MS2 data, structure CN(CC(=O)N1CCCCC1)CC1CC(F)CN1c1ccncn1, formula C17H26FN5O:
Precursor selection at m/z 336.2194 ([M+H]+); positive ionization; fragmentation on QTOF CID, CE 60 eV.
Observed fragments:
79.0300 29
80.0504 34
82.0663 61
92.0502 29
119.0613 48
120.0574 37
132.0565 67
133.0771 59
134.0720 45
158.0724 101
160.0875 999
180.0941 888
Collision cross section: 180.6
